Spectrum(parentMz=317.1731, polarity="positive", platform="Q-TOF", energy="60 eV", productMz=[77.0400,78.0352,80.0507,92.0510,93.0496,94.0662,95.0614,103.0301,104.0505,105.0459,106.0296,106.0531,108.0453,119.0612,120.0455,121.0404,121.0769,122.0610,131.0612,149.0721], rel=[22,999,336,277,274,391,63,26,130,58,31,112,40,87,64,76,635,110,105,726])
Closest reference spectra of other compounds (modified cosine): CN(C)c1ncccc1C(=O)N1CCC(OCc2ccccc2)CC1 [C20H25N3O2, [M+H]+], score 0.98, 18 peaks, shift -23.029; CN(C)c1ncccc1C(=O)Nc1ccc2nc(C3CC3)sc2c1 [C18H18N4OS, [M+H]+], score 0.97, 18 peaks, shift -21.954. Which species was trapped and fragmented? [M+H]+. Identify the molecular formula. C15H20N6O2. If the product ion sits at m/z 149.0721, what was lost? C7H12N4O. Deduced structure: CN(C)c1ncccc1C(=O)NCC1CCC(c2ncn[nH]2)O1.
